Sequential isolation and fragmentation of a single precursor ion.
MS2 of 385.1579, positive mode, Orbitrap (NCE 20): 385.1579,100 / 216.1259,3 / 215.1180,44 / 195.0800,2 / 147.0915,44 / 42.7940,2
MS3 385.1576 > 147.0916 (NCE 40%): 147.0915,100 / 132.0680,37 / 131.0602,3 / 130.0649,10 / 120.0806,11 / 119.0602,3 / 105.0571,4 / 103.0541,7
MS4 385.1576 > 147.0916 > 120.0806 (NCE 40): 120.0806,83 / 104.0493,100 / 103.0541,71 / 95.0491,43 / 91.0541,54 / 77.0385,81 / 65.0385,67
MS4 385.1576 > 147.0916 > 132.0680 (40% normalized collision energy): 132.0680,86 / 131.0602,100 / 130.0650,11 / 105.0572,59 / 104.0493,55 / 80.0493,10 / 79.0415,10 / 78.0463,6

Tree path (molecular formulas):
C21H25N2O3S+ -(C12H14O3S)-> C9H11N2+ -(CHN)-> C8H10N+
C21H25N2O3S+ -(C12H14O3S)-> C9H11N2+ -(CH3)-> C8H8N2+
ADDUCT	[M+H]+
FORMULA	C21H24N2O3S
SMILES	Cc1ccc(S(=O)(=O)Nc2ccc3c(c2)CCCN3C(=O)C2CC2)cc1C
